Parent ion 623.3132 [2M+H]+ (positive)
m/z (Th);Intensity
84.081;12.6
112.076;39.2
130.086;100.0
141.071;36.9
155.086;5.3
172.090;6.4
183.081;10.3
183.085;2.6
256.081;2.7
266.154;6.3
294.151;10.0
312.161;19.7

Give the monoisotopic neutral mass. 311.1521. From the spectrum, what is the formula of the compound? C19H21NO3. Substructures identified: carboxylic acid, amide, benzene ring, piperidine. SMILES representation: O=C(O)C1CCCN(C(=O)CCc2ccc3ccccc3c2)C1. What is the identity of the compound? 1-[3-(naphthalen-2-yl)propanoyl]piperidine-3-carboxylic acid. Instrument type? Bruker timsTOF Pro 2. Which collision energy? 60 eV. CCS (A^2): 241.5.
